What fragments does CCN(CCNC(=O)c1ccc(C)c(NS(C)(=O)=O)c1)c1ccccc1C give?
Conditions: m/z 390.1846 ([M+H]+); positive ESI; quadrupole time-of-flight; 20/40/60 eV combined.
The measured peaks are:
390.185	33
257.078	6
255.080	100
212.038	4
176.095	87
147.068	3
133.089	12
133.053	18
132.081	14
120.081	5
119.073	3
105.058	22
CCS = 199.1
